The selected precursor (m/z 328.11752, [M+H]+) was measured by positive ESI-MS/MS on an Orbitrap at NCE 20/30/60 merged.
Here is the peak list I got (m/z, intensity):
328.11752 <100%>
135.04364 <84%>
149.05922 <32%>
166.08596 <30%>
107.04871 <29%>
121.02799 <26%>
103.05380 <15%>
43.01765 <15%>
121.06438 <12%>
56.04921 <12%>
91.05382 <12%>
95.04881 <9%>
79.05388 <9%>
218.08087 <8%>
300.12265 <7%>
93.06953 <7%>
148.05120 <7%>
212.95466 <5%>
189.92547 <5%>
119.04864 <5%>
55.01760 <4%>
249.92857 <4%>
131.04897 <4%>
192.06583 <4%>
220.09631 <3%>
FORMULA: C18H17NO5
SMILES: O=C(NCC1COc2ccccc2O1)C1COc2ccccc2O1
NAME: N-(2,3-dihydro-1,4-benzodioxin-2-ylmethyl)-2,3-dihydro-1,4-benzodioxine-2-carboxamide
